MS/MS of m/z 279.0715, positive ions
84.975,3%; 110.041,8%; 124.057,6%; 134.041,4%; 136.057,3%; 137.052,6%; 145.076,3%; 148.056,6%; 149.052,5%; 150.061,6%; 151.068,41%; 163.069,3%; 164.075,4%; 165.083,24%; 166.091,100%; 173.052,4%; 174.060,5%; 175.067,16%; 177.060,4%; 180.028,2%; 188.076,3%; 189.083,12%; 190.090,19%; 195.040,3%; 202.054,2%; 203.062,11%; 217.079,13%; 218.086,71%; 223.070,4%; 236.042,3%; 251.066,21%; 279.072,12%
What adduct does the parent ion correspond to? [M+H]+. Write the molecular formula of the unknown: C12H11FN4OS. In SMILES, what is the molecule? CN1CCN(C(=O)c2csnn2)c2ccc(F)cc21. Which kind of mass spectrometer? Bruker timsTOF Pro 2. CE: stepped 20/40/60 eV. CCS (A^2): 156.1.
